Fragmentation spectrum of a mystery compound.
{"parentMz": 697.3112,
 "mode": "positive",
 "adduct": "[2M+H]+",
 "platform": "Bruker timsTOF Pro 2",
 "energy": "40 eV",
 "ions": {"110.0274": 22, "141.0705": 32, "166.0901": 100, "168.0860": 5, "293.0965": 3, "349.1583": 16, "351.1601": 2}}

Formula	C18H24N2O3S
Smiles	CC(C)(C)S(=O)(=O)CCNC(=O)NCc1ccc2ccccc2c1
Name	3-[2-(2-methylpropane-2-sulfonyl)ethyl]-1-[(naphthalen-2-yl)methyl]urea
